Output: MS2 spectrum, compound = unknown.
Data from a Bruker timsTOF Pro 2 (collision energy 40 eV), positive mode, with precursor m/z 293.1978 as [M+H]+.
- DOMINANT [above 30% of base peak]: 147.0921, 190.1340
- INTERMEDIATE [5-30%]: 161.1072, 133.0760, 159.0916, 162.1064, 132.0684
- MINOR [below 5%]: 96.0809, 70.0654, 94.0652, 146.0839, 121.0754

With [M+H]+ as the ion type, we get M = 293.1978 - 1.0073 = 292.1905.
Filtering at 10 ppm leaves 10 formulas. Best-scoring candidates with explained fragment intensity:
C8H24N10S -0.3 ppm, 7%
C12H25FN4O3 -1.9 ppm, 6%
C15H24N4O2 +2.0 ppm, 98%
C8H21FN10O +7.3 ppm, 93%
The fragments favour C15H24N4O2 (+2.0 ppm; RDBE 6).
Annotated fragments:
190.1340 C11H16N3+, loss of C4H9NO2
161.1072 C10H13N2+, loss of C5H12N2O2
159.0916 C10H11N2+, loss of C5H14N2O2
147.0921 C9H11N2+, loss of C6H14N2O2
133.0760 C8H9N2+, loss of C7H16N2O2
132.0684 C8H8N2+, loss of C7H17N2O2
96.0809 C6H10N+, loss of C9H15N3O2
70.0654 C4H8N+, loss of C11H17N3O2
Substructure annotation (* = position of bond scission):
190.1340 *CN1CCC(c2nccc(C)n2)CC1
161.1072 *CCC(CC*)c1nccc(C)n1
159.0916 *CCC(CC*)c1nccc(C)n1
96.0809 *CN1CCC(*)CC1
Hence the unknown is CON(C)C(=O)CCN1CCC(c2nccc(C)n2)CC1, corresponding to C15H24N4O2.
